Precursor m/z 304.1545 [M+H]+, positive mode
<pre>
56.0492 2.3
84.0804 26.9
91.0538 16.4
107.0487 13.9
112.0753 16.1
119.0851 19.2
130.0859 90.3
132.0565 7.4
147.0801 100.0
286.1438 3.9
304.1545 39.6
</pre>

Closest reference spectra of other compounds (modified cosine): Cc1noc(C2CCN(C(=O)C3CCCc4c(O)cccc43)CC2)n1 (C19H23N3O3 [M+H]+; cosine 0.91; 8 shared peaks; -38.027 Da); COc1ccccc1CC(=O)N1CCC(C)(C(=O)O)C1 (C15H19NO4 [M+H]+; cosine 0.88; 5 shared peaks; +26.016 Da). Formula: C17H21NO4. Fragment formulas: 147.0801 C10H11O+, 130.0859 C6H12NO2+, 84.0804 C5H10N+. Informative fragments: 91.0538 = benzyl/tropylium; 84.0804 = tetrahydropyridinium (piperidine type). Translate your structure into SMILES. O=C(O)C1CCCN(C(=O)C2CCCc3c(O)cccc32)C1. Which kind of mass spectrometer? Orbitrap ID-X. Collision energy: NCE 20/30/60 merged.
